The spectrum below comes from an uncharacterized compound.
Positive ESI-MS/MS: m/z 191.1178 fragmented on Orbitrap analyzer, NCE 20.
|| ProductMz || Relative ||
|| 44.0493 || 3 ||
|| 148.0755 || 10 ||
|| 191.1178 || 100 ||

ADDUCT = [M+H]+
NEUTRAL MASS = 190.1106
PRECURSOR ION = C11H15N2O+
FRAGMENTS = 148.0755 C9H10NO+
FORMULA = C11H14N2O
RDBE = 6
CLASS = Alkaloids and derivatives > Lupin alkaloids > Cytisine and derivatives
GROUPS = secondary amine; pyridine; piperidine
SMILES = O=c1cccc2n1CC1CNCC2C1
NAME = Cytisine
MAIN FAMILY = Fabaceae
